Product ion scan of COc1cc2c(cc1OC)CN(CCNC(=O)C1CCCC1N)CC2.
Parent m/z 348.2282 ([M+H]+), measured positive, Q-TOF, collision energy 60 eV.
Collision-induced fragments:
Mz: 67.056; int: 173; annotation: C5H7+ | Mz: 70.067; int: 54; annotation: C4H8N+ | Mz: 82.066; int: 115; annotation: C5H8N+ | Mz: 84.082; int: 127; annotation: C5H10N+ | Mz: 94.066; int: 147; annotation: C6H8N+ | Mz: 95.050; int: 406; annotation: C6H7O+ | Mz: 108.082; int: 57; annotation: C7H10N+ | Mz: 110.061; int: 128; annotation: C6H8NO+ | Mz: 110.097; int: 468; annotation: C7H12N+ | Mz: 112.076; int: 171; annotation: C6H10NO+ | Mz: 126.092; int: 116; annotation: C7H12NO+ | Mz: 128.107; int: 72; annotation: C7H14NO+ | Mz: 138.092; int: 1000; annotation: C8H12NO+ | Mz: 145.065; int: 52; annotation: C10H9O+ | Mz: 146.073; int: 54 | Mz: 149.059; int: 59; annotation: C9H9O2+ | Mz: 160.089; int: 56 | Mz: 164.084; int: 69 | Mz: 165.092; int: 121; annotation: C10H13O2+ | Mz: 166.135; int: 60; annotation: C9H16N3+
